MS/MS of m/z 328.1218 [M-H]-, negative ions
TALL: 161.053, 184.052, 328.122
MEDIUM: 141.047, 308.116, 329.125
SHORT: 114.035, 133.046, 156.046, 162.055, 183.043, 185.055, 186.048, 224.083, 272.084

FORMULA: C16H16FN5O2
GROUPS: amide, benzene ring, pyrazole, aryl fluoride
SMILES: Cc1noc(CCCNC(=O)c2c[nH]nc2-c2ccccc2F)n1
INSTRUMENT: Bruker timsTOF Pro 2
COLLISION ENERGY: stepped 20/40/60 eV
CCS: 181.7
